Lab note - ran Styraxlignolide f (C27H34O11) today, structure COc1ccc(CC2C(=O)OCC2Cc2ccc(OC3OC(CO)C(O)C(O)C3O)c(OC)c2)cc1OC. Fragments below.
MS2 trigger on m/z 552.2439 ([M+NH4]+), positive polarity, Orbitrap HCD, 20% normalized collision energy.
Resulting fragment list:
DOMINANT (>30%): 355.1537 [C21H23O5+], 373.1643 [C21H25O6+]
INTERMEDIATE (5-30%): 137.0596 [C8H9O2+], 237.1120 [C13H17O4+], 323.1276 [C20H19O4+]
MINOR (<5%): 180.0863, 305.1178 [C20H17O3+], 337.1427 [C21H21O4+]
